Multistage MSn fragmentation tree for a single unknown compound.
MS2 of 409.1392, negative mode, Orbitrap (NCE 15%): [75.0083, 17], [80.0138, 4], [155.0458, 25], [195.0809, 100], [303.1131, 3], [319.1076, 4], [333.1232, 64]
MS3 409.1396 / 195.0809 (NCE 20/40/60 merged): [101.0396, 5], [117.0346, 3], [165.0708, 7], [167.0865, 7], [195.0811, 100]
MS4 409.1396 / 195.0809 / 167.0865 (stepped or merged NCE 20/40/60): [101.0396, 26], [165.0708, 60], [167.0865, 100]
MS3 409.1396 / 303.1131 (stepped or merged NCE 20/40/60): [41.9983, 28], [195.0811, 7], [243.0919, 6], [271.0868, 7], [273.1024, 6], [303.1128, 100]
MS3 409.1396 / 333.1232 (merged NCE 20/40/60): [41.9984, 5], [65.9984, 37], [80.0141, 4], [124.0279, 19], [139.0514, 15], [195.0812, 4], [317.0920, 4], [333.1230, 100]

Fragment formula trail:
C22H21N2O6-, minus C8H10N2O5 gives C14H11O-, minus CO gives C13H11-
C22H21N2O6-, minus C3H6O4 gives C19H15N2O2-
C22H21N2O6-, minus C2H4O3 gives C20H17N2O3-
- What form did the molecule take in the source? [M-H]-
- So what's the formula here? C22H22N2O6
- Based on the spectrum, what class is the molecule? Diphenylmethanes
- Putative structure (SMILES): COc1cc(OC)nc(OC(C(=O)O)C(OC)(c2ccccc2)c2ccccc2)n1
- Substance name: Darusentan
